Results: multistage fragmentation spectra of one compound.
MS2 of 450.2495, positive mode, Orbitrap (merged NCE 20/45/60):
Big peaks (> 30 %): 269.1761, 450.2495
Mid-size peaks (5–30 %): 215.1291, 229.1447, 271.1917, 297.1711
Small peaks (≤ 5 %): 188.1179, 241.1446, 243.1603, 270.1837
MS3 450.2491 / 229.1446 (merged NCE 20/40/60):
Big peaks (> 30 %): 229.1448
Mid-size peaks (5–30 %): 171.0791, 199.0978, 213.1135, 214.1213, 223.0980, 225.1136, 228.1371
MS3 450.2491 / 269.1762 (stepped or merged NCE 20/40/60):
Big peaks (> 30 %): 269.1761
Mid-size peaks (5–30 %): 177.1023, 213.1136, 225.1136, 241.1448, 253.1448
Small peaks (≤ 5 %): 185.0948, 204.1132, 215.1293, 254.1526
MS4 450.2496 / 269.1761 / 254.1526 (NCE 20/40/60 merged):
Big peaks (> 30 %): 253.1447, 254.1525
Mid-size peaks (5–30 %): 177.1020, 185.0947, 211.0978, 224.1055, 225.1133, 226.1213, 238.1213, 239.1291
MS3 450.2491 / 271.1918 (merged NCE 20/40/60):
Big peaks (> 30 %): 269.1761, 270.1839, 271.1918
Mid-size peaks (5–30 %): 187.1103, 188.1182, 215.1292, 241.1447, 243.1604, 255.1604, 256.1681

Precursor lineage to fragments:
C25H32N5O3+, minus C12H15NO3 gives C13H17N4+
C25H32N5O3+, minus C9H11NO3 gives C16H21N4+, minus CH3 gives C15H18N4+
C25H32N5O3+, minus C9H9NO3 gives C16H23N4+
Q: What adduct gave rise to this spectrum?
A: [M+H]+
Q: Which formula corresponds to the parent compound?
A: C25H31N5O3
Q: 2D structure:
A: CCc1nc2cc(N3CCCC(C(=O)Nc4ccc(OC)cc4OC)C3)cnc2nc1CC
Q: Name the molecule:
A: 1-{2,3-DIETHYLPYRIDO[2,3-B]PYRAZIN-7-YL}-N-(2,4-DIMETHOXYPHENYL)PIPERIDINE-3-CARBOXAMIDE
